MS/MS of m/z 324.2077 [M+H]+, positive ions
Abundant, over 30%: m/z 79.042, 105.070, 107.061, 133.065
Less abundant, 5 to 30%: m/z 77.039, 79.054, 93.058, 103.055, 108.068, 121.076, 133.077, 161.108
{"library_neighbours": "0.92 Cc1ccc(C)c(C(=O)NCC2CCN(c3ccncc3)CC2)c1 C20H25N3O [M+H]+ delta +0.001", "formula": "C20H25N3O", "precursor_ion": "C20H26N3O+", "diagnostic_ions": "77.039 = phenyl", "name": "3,5-dimethyl-N-{[1-(pyridin-4-yl)piperidin-4-yl]methyl}benzamide", "smiles": "Cc1cc(C)cc(C(=O)NCC2CCN(c3ccncc3)CC2)c1", "instrument": "Bruker timsTOF Pro 2", "collision_energy": "60 eV", "ccs": "191.1"}
